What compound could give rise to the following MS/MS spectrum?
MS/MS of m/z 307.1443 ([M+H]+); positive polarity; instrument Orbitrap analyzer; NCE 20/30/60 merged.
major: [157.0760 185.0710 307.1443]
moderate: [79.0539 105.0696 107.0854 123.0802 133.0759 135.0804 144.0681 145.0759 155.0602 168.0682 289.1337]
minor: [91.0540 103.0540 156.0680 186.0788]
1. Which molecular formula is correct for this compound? C19H18N2O2
2. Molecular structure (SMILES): Cc1cc(C)cc(OCC(=O)Nc2cccc3cccnc23)c1
